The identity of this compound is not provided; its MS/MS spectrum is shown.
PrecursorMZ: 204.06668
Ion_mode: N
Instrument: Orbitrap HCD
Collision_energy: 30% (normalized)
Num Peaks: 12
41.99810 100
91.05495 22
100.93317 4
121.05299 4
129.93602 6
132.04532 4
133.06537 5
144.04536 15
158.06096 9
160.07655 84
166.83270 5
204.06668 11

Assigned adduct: [M-H]-. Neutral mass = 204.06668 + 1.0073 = 205.0740 Da.
Against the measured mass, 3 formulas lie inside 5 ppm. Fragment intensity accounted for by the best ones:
C11H11NO3 +0.3 ppm, 94%
C9H13F2NS +1.4 ppm, 8%
C6H12ClN5O +4.5 ppm, 39%
The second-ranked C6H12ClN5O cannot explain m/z 160.07655, whereas C11H11NO3 assigns it as C10H10NO-.
Given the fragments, C11H11NO3 is the most plausible formula (+0.3 ppm; RDBE 7).
Reading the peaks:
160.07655 C10H10NO-, loss of carbon dioxide (CO2)
158.06096 C10H8NO-, loss of formic acid (or H2O + CO) (CH2O2)
144.04536 C9H6NO-, loss of C2H4O2
132.04532 C8H6NO-, loss of C3H4O2
121.05299 C7H7NO-, loss of C4H3O2
91.05495 C7H7-, loss of C4H3NO3
41.99810 CNO-, loss of C10H10O2; cyanate
Parts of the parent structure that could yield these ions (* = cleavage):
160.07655 *C(C)N1Cc2ccccc2C1=O
158.06096 *C(C)N1Cc2ccccc2C1=O
144.04536 *C(*)N1Cc2ccccc2C1=O
132.04532 *N1Cc2ccccc2C1=O
The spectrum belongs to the C11H11NO3 compound CC(C(=O)O)N1Cc2ccccc2C1=O.
